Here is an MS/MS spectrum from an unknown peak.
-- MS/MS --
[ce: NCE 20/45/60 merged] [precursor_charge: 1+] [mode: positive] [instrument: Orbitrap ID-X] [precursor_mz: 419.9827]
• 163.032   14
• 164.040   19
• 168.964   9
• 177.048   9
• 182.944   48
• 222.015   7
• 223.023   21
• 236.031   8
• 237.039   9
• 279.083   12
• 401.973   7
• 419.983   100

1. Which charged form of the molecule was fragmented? [M+H]+
2. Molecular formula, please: C17H14BrN3OS2
3. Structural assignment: Nc1nc(SCC(=O)c2ccc(Br)cc2)nc2sc3c(c12)CCC3
